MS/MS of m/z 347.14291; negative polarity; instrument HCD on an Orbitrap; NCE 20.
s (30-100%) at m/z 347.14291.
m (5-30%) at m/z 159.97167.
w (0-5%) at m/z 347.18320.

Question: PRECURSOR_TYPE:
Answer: [M-H]-
Question: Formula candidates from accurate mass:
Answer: C17H26ClFO4 (-0.5 ppm), C16H18F2N6O (-2.4 ppm), C11H21FN8O2S (+2.8 ppm); 36 CHNOPSFCl formulas within 5 ppm
Question: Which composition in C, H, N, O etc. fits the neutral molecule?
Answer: C16H18F2N6O
